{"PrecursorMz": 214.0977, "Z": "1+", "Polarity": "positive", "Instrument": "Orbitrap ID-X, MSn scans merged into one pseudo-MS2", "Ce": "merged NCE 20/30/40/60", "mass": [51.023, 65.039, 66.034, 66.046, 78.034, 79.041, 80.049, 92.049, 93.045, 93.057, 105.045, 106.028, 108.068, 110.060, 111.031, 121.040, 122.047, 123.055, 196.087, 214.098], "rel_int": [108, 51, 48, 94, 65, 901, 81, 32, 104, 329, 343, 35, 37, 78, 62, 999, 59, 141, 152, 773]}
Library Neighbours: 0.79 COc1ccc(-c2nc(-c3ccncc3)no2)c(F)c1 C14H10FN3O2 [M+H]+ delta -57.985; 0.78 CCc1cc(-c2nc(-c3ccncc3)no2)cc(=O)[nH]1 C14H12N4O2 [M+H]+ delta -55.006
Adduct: [M+H]+
Formula: C12H11N3O
Fragments: 121.040 C6H5N2O+; 105.045 C6H5N2+; 79.041 C5H5N+
Rdbe: 9
Groups: amide; aniline nitrogen; benzene ring; pyridine
Smiles: O=C(NNc1ccccc1)c1ccncc1
